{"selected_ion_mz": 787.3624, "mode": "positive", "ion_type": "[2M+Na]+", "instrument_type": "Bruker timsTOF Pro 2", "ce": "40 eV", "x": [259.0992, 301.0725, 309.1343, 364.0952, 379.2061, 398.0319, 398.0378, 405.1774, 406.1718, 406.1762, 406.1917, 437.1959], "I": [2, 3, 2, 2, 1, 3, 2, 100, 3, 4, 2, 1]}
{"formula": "C20H25F3N2O2", "rdbe": "8"}
